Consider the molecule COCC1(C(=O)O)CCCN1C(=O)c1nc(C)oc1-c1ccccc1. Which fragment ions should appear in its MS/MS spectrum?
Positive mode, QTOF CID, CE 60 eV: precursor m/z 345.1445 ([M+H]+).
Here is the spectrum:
>30%:
103.055,105.034,130.066 [C9H8N+]
5-30%:
77.040 [C6H5+],158.061 [C10H8NO+],186.056 [C11H8NO2+]
<5%:
82.066 [C5H8N+],114.092 [C6H12NO+]
CCS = 178.9
